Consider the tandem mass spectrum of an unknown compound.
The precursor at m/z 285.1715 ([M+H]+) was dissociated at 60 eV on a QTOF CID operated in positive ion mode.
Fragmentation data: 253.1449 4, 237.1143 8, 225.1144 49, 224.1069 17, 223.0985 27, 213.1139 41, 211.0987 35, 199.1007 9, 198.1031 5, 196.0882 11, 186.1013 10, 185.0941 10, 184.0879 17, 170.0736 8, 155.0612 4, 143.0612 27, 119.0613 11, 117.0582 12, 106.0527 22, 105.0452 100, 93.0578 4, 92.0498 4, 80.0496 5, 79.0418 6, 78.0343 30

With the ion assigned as [M+H]+, the free molecule has mass 285.1715 - 1.0073 = 284.1642.
Mass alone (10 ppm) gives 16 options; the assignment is C16H20N4O, error +1.8 ppm, RDBE 9.
Working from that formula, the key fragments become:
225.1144 C13H13N4+, loss of C3H8O
213.1139 C12H13N4+, loss of C4H8O
211.0987 C12H11N4+, loss of C4H10O
105.0452 C6H5N2+, loss of C10H16N2O
78.0343 C5H4N+, loss of C11H17N3O
Rough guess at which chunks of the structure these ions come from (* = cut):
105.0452 *c1nc(*)c(C)c(C)n1
78.0343 *c1ccccn1
Final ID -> c1(N2CCC(OC)C2)nc(-c2ccccn2)nc(C)c1C | C16H20N4O
